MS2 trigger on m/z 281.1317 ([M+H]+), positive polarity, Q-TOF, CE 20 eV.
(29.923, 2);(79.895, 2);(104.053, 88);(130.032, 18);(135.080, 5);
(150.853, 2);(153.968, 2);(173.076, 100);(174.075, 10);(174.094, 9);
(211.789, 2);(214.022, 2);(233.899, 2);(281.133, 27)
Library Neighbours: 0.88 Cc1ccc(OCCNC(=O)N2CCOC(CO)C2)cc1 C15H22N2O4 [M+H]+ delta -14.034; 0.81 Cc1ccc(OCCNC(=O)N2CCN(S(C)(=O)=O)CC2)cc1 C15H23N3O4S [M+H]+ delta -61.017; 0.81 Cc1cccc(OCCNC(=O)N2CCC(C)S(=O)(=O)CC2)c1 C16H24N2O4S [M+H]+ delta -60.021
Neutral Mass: 280.1245
Candidate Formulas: C14H20N2O2S (-0.4 ppm), C9H21ClN6S (+2.6 ppm), C19H17FO (-6.9 ppm); 25 CHNOPSFCl formulas within 10 ppm
Formula: C14H20N2O2S
Fragments: 173.076 C7H13N2OS+, 130.032 C5H8NOS+, 104.053 C4H10NS+
Name: N-[2-(2-methylphenoxy)ethyl]thiomorpholine-4-carboxamide
Smiles: Cc1ccccc1OCCNC(=O)N1CCSCC1
